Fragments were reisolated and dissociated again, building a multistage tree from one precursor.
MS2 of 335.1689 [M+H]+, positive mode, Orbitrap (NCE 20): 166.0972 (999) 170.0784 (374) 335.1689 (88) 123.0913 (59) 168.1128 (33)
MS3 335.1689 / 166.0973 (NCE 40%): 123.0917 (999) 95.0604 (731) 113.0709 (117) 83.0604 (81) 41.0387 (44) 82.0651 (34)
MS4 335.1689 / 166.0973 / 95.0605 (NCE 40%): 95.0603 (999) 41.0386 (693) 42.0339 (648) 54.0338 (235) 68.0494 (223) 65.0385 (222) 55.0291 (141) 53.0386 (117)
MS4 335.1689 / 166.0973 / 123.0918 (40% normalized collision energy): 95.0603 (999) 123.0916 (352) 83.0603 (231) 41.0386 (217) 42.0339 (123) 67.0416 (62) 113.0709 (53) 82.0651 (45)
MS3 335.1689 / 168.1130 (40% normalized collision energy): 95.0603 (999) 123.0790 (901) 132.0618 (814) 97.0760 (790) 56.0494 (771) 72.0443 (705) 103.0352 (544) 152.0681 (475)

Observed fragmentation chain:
C14H22F3N4O2+, minus C6H10F3NO gives C8H12N3O+, minus C3H5NO gives C5H7N2+
C14H22F3N4O2+, minus C6H10F3NO gives C8H12N3O+, minus CHNO gives C7H11N2+
C14H22F3N4O2+, minus C6H8F3NO gives C8H14N3O+
Formula	C14H21F3N4O2
Smiles	OC1(C(F)(F)F)CCN(C(=O)NC(C)Cc2cc(C)[nH]n2)CC1
